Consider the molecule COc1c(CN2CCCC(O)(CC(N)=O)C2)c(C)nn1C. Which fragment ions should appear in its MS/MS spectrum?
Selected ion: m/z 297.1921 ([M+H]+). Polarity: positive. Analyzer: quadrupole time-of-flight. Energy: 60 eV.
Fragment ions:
intense (>30%): [123.056 [C6H7N2O+]; 124.064 [C6H8N2O+]; 139.088 [C7H11N2O+]]
moderate (5-30%): [95.061 [C5H7N2+]]
faint (<5%): [81.045 [C4H5N2+]; 96.045 [C5H6NO+]]
